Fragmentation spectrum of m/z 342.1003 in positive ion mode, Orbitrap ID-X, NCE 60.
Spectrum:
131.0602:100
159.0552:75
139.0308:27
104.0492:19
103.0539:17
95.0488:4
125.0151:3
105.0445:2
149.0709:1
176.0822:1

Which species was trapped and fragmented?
[M+H]+
Which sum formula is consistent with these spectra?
C18H16ClN3O2
Identify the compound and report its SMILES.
O=C(CCc1cccc(Cl)c1)NCc1nccnc1-c1ccco1
